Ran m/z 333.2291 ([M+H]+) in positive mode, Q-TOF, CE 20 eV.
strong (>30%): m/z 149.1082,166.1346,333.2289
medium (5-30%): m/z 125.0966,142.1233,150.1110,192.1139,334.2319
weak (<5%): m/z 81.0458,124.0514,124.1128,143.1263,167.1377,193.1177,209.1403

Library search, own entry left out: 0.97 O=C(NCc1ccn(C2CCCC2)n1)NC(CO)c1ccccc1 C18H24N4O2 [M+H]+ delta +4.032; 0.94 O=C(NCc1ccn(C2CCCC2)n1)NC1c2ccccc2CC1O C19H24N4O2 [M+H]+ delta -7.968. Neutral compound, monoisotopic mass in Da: 332.2212. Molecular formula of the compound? C18H28N4O2. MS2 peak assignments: 192.1139 C10H14N3O+, 166.1346 C9H16N3+, 149.1082 C9H13N2+, 142.1233 C8H16NO+, 125.0966 C8H13O+. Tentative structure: CC1(NC(=O)NCc2ccn(C3CCCC3)n2)CCOC1C1CC1.
